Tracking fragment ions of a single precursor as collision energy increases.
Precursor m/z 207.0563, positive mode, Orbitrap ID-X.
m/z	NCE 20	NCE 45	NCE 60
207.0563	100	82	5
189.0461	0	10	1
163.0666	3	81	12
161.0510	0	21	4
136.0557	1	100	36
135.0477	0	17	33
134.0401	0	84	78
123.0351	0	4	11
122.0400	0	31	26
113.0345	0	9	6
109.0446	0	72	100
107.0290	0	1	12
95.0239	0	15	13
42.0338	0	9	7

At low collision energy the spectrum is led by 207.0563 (C10H8FN2O2+); at high energy, 109.0446 (C7H6F+) takes over.
Adduct	[M+H]+
Fragments	163.0666 C9H8FN2+; 161.0510 C9H6FN2+; 109.0446 C7H6F+; 95.0239 C4H3N2O+
Formula	C10H7FN2O2
Smiles	O=C(O)c1cncn1-c1ccc(F)cc1
